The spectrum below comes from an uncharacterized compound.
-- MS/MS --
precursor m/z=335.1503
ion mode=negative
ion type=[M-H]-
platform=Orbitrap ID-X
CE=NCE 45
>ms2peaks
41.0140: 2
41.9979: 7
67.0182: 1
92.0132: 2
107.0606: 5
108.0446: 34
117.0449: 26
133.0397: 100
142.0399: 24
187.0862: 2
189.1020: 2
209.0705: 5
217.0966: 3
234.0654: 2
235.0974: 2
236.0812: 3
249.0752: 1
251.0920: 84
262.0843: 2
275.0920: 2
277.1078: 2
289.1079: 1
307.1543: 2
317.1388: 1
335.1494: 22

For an [M-H]- ion, the uncharged species has mass 335.1503 + 1.0073 = 336.1576 Da.
We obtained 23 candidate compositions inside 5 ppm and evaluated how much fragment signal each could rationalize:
C14H20F4N4O +0.8 ppm, 59%
C12H17FN10O +1.5 ppm, 98%
C9H18F2N10O2 -1.9 ppm, 92%
C19H20N4O2 -3.1 ppm, 100%
C10H22FN8O2P -3.5 ppm, 91%
Best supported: C19H20N4O2, mass error -3.1 ppm, RDBE 12.
MS2 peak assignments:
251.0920 C14H11N4O-, loss of C5H8O
236.0812 C14H10N3O-, loss of C5H9NO
209.0705 C13H9N2O-, loss of C6H10N2O
142.0399 C8H4N3-, loss of C11H15NO2
108.0446 C6H6NO-, loss of C13H13N3O
Bond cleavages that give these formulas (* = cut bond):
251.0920 *Nc1nc(Nc2cccc(O)c2)nc2ccccc12
236.0812 *c1nc(Nc2cccc(O)c2)nc2ccccc12
108.0446 *Nc1cccc(O)c1
These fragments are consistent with GNF-Pf-2034, C19H20N4O2 (Oc1cccc(Nc2nc(NCC3CCCO3)c3ccccc3n2)c1).
